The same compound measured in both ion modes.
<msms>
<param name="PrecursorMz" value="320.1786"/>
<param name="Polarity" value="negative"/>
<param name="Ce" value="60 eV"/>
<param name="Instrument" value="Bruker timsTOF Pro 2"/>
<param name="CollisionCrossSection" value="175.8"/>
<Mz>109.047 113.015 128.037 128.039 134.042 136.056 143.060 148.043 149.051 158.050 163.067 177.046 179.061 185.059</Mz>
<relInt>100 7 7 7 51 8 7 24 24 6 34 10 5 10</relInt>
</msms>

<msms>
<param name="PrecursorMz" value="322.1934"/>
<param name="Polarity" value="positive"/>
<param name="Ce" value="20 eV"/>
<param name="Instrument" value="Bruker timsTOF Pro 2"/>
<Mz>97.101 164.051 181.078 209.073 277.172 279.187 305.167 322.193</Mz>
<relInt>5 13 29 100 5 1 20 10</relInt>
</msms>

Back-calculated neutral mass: 321.1859 from 320.1786 as [M-H]-; 321.1861 from 322.1934 as [M+H]+.
Formula	C17H24FN3O2
Fragments	from the [M-H]- precursor, 163.067 C9H8FN2-, 149.051 C8H6FN2-, 148.043 C8H5FN2-, 134.042 C8H5FN-, 109.047 C7H6F-
Smiles	Cc1c(F)cc(C(N)=O)cc1NCC(=O)NC1CCCCCC1
